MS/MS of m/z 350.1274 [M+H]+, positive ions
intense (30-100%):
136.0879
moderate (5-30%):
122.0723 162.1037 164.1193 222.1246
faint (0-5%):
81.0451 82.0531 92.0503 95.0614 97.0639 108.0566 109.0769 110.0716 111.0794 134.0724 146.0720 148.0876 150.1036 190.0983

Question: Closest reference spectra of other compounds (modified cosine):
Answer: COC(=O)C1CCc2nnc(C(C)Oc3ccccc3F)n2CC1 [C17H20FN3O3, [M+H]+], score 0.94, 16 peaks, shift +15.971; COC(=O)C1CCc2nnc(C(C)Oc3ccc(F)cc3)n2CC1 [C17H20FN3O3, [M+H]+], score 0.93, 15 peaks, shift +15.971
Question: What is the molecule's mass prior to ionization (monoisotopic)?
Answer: 349.1193
Question: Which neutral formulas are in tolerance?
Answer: C17H20ClN3O3 (+2.3 ppm), C11H22ClF2N3O5 (-4.2 ppm), C13H24ClF3NO2P (+4.6 ppm), C14H21ClF5NO (-8.8 ppm), C15H19F4N3S (-9.9 ppm); 81 CHNOPSFCl formulas within 10 ppm
Question: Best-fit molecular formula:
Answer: C17H20ClN3O3
Question: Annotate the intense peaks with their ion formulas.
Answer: 222.1246 C11H16N3O2+
Question: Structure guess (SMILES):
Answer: COC(=O)C1CCc2nnc(C(C)Oc3cccc(Cl)c3)n2CC1
Question: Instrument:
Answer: Bruker timsTOF Pro 2
Question: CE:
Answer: 60 eV
Question: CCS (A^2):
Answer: 182.1
